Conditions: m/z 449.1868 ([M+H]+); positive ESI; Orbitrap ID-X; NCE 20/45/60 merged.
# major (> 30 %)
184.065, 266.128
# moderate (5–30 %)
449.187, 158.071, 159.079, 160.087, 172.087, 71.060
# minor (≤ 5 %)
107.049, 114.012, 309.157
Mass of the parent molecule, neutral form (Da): 448.1794
Fragmentation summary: 266.128 C16H16N3O+, 184.065 C6H10N5S+, 160.087 C9H10N3+, 159.079 C9H9N3+, 158.071 C9H8N3+
Peak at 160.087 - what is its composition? C9H10N3+
Formula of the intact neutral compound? C22H24N8OS
Resolved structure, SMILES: CN(C)c1nc(N)nc(CSc2nnc(CCc3ccccc3O)n2-c2ccccc2)n1
